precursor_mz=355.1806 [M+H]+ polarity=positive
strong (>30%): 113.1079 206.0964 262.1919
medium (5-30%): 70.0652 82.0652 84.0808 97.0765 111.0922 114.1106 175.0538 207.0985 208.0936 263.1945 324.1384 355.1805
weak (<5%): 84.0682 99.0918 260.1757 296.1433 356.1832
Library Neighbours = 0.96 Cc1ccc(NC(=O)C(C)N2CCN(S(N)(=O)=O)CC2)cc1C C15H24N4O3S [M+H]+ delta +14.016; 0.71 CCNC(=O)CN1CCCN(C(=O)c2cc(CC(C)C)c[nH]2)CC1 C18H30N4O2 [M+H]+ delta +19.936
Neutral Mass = 354.1726
Candidate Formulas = C16H23F5N2O (+0.8 ppm), C18H27ClF4 (-1.2 ppm), C16H26N4O3S (+2.2 ppm), C13H30N4O3S2 (-7.4 ppm); 50 CHNOPSFCl formulas within 10 ppm
Formula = C16H26N4O3S
Smiles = CCc1ccc(NC(=O)C(C)N2CCN(S(=O)(=O)NC)CC2)cc1
Instrument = Bruker timsTOF Pro 2
Collision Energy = 20/40/60 eV combined
Ccs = 192.8
